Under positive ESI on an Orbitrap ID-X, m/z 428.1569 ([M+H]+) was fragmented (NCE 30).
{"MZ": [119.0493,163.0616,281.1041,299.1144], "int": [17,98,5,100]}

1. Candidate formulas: C20H21N5O6 (+1.0 ppm), C12H22F5N5O6 (+1.4 ppm), C23H20F3N3O2 (-2.7 ppm), C10H28ClF2N9OS2 (-4.4 ppm), C19H30N3O2PS2 (-4.9 ppm); 93 CHNOPSFCl formulas within 5 ppm
2. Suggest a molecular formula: C20H21N5O6
3. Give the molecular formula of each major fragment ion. 281.1041 C15H13N4O2+, 163.0616 C7H7N4O+, 119.0493 C8H7O+
4. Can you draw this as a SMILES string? Nc1nc(=O)c2c(CCc3ccc(C(=O)NC(CCC(=O)O)C(=O)O)cc3)c[nH]c2[nH]1
